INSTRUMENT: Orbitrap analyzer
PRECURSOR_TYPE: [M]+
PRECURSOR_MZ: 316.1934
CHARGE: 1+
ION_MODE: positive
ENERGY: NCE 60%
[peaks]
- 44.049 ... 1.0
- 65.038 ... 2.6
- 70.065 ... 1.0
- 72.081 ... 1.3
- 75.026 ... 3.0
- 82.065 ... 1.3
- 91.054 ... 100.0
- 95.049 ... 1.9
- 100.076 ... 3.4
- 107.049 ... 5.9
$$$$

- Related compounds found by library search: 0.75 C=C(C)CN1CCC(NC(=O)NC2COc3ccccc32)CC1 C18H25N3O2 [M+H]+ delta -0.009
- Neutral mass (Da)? 316.1939
- Possible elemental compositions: C22H24N2 (0.0 ppm), C14H25F5N2 (+0.5 ppm), C9H23F3N8O (-2.4 ppm), C19H25FN2O (-3.6 ppm); 7 CHNOPSFCl formulas within 5 ppm
- Empirical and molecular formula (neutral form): C22H24N2
- Key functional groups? secondary amine, benzene ring, pyridine, piperidine
- Inferred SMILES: N1CCC(CCc2cc(-c3ccccc3)nc3ccccc23)CC1
- Library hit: Pipequaline
